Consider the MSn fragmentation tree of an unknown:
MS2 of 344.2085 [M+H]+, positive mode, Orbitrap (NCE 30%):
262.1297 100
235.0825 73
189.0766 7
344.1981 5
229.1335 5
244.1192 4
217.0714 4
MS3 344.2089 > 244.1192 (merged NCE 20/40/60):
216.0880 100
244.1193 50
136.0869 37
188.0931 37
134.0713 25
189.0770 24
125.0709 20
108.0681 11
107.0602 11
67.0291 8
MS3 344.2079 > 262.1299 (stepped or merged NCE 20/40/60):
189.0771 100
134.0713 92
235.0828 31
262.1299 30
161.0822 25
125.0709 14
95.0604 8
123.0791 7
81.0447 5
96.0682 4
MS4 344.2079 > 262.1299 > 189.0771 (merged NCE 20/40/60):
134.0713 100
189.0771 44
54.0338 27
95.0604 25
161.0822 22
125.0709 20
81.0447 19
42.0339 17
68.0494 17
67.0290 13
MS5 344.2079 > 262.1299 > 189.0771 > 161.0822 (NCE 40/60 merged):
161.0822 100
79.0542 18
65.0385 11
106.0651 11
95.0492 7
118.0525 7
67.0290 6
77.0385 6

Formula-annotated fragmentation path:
C18H26N5O2+ -(C6H12O)-> C12H14N5O+
C18H26N5O2+ -(C6H10)-> C12H16N5O2+ -(C3H7NO)-> C9H9N4O+ -(CO)-> C8H9N4+
FORMULA	C18H25N5O2
SMILES	CCN(C(=O)c1cc(=O)n(-c2nc(C)cc(C)n2)[nH]1)C1CCCCC1
